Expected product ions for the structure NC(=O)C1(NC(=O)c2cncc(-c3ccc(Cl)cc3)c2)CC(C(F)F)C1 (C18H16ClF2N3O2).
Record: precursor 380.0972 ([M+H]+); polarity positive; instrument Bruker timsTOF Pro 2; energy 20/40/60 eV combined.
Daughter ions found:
picco 154.0658: 7 / picco 188.0270: 28 / picco 189.0346: 38 / picco 216.0219: 16 / picco 257.0482: 12 / picco 269.0847: 10 / picco 281.0483: 5 / picco 295.0640: 7 / picco 315.0705: 11 / picco 335.0762: 100 / picco 363.0716: 9 / picco 380.0975: 48
Ion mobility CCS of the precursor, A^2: 196.1
